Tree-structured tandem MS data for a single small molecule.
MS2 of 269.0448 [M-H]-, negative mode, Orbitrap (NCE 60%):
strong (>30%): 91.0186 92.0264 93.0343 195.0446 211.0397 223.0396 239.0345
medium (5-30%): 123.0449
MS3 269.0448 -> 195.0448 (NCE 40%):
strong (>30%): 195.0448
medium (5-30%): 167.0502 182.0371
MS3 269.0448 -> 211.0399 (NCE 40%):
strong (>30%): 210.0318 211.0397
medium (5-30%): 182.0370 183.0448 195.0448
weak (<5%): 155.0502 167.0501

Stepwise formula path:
C15H9O5- -(C2H2O2)-> C13H7O3-
Formula: C15H10O5
Class: Flavonoids / Flavones
Smiles: O=c1c(O)c(-c2ccc(O)cc2)oc2cc(O)ccc12
Name: 3,7,4'-Trihydroxyflavone
Reported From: Pterocarpus marsupium, Dorycnium pentaphyllum, Baptisia simplicifolia, Baptisia lecontei and 1 more
